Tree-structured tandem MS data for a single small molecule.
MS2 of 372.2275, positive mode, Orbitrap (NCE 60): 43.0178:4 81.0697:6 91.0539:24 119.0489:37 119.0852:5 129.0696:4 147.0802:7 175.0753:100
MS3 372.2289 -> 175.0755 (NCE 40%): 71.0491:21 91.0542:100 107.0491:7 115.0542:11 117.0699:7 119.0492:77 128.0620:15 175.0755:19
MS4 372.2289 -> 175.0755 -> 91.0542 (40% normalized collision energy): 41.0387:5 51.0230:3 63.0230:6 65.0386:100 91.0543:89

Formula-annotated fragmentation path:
C21H30N3O3+ -(C10H19N3O)-> C11H11O2+ -(C4H4O2)-> C7H7+
ADDUCT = [M+H]+
FORMULA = C21H29N3O3
SMILES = CCN1CCN(C2CCN(C(=O)c3cccc(C4CCOC4)c3)CC2)C1=O
